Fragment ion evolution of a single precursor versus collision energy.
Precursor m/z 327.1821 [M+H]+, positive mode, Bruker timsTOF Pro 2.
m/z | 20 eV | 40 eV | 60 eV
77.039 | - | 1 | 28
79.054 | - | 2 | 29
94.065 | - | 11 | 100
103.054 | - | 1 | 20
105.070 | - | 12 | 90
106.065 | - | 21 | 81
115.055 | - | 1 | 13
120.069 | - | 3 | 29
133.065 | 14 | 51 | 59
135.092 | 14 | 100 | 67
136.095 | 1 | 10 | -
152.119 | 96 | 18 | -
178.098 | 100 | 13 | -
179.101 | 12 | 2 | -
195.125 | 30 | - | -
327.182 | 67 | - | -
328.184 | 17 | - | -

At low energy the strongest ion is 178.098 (C9H12N3O+), but at high energy 94.065 (C6H8N+) outgrows it.
Empirical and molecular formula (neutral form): C18H22N4O2. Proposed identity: 1-{[6-(dimethylamino)pyridin-2-yl]methyl}-3-(4-hydroxy-2,3-dihydro-1H-inden-1-yl)urea. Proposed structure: CN(C)c1cccc(CNC(=O)NC2CCc3c(O)cccc32)n1.
